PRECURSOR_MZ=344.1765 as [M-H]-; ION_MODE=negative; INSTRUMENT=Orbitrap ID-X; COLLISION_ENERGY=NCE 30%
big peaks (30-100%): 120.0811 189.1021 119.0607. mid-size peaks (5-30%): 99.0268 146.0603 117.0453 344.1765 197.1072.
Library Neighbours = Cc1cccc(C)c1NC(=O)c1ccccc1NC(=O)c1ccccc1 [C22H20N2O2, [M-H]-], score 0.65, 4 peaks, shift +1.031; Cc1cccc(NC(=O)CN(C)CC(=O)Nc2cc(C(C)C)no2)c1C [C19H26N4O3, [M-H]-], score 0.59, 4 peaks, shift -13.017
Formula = C22H23N3O
Smiles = Cc1ccc(NC(=O)N2CCn3cccc3C2c2ccccc2)cc1C
